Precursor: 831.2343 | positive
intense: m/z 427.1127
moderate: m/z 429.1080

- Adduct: [2M+Na]+
- Suggest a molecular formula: C20H24N2O3S2
- Instrument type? Bruker timsTOF Pro 2
- CE: 20 eV
- CCS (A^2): 272.9
